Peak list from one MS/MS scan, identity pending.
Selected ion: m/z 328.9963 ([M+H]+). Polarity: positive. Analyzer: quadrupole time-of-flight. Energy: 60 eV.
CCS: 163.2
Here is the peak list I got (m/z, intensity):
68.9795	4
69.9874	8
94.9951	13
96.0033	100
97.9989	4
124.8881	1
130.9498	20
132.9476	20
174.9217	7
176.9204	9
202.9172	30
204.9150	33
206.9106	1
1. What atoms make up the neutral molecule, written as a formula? C12H13BrN2O2S
2. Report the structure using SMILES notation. Cc1cc(CN(C)C(=O)c2cc(Br)c(C)s2)no1
